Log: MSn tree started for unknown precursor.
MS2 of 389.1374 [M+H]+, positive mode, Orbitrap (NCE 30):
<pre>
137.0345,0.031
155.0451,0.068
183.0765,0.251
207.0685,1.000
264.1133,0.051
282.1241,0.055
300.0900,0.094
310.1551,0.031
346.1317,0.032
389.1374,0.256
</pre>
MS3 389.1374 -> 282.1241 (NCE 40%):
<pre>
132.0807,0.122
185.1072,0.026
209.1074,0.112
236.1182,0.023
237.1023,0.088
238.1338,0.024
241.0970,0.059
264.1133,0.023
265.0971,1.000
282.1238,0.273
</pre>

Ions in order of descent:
C19H22ClN4O3+ -(C3H6ClNO)-> C16H16N3O2+
- Which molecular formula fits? C19H21ClN4O3
- Predicted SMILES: c1(Cl)c(C2NC(=O)NC(C)=C2C(=O)OCC)c(C)nn1-c1ccc(C)cc1
